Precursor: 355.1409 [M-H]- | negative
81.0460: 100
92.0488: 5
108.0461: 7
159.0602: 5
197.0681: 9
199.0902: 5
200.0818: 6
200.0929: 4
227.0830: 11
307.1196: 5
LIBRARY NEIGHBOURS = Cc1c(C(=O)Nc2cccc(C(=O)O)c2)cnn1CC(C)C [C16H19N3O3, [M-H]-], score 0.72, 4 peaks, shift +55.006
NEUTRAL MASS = 356.1485
CANDIDATE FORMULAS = C18H20N4O4 (-0.8 ppm), C17H28Cl2F2O (-1.0 ppm), C11H20N10O2S (-2.7 ppm), C14H16N10O2 (+6.8 ppm), C21H24O3S (+10.0 ppm); 71 CHNOPSFCl formulas within 10 ppm
FORMULA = C18H20N4O4
FRAGMENTS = 307.1196 C17H15N4O2-, 227.0830 C13H11N2O2-, 200.0818 C11H10N3O-, 108.0461 C6H6NO-, 92.0488 C6H6N-, 81.0460 C4H5N2-
SMILES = Cn1cncc1C(=O)Nc1cccc(C(=O)N2CCCCC2C(=O)O)c1
NAME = 1-[3-(1-methyl-1H-imidazole-5-amido)benzoyl]piperidine-2-carboxylic acid
INSTRUMENT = Bruker timsTOF Pro 2
COLLISION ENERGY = 60 eV
CCS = 192.8
